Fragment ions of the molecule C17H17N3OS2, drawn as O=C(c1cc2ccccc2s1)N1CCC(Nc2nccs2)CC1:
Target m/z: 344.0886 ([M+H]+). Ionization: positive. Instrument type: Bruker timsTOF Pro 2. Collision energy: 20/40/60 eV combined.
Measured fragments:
mz: 89.039; 133.011; 161.006; 244.080; 326.079; 344.089
abundance: 107; 211; 1000; 77; 24; 339
